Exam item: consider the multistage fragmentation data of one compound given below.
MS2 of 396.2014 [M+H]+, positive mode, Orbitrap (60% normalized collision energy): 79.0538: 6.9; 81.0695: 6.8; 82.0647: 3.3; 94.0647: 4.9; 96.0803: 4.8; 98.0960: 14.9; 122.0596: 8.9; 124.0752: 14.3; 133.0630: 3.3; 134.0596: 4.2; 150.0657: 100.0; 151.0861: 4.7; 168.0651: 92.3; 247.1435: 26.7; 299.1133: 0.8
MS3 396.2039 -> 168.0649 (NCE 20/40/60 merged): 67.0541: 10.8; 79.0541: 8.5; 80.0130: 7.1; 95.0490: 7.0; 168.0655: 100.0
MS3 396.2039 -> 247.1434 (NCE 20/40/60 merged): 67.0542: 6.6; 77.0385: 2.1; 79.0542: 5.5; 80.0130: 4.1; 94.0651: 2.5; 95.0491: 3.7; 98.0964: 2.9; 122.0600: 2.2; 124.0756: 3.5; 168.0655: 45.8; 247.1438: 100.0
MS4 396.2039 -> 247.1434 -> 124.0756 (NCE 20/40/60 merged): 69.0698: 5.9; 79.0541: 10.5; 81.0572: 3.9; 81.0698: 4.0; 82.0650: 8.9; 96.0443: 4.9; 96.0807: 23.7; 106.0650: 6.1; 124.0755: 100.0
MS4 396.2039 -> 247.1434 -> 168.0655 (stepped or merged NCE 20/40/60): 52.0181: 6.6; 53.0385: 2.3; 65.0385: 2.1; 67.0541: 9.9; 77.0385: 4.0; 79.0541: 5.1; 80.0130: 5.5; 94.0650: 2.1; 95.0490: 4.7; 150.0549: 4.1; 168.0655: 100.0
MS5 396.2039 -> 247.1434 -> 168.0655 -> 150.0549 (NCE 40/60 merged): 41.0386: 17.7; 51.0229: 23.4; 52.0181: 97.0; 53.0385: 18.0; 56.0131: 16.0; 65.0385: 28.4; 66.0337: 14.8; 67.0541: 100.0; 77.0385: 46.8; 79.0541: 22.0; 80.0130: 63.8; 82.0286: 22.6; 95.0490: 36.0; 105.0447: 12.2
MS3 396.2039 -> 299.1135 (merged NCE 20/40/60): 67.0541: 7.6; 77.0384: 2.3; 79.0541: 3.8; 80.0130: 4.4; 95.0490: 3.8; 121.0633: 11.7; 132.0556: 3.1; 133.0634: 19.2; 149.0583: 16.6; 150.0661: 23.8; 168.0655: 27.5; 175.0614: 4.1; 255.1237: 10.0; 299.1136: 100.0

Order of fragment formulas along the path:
C21H26N5O3+ -(C7H7N3O)-> C14H19N2O2+ -(C7H9NO)-> C7H10NO+
1. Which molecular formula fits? C21H25N5O3
2. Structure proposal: Cc1cn2nc(OCC3CCN(C(=O)c4noc5c4CCCC5)CC3)ccc2n1
